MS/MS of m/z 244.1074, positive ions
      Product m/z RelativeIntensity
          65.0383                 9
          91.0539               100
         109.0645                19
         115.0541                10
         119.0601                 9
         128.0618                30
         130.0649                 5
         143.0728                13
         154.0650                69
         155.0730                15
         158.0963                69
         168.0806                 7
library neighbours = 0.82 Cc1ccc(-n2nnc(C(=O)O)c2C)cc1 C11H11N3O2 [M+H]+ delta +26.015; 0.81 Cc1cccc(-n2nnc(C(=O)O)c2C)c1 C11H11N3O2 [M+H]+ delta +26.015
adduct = [M+H]+
formula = C13H13N3O2
fragments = 91.0539 C7H7+
smiles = Cc1ccc(-n2nnc(C(=O)O)c2C2CC2)cc1
instrument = Orbitrap ID-X
collision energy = NCE 60%
